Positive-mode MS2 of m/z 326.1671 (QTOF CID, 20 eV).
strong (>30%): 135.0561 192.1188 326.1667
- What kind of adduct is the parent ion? [M+H]+
- Which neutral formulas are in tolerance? C19H20FN3O (+2.4 ppm), C14H20F5N3 (+6.4 ppm), C12H17F2N9 (+7.2 ppm); 30 CHNOPSFCl formulas within 10 ppm
- Determine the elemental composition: C19H20FN3O
- Connectivity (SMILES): Cc1cc(NC(=O)N2CCC(=Cc3ccccc3F)CC2)ccn1
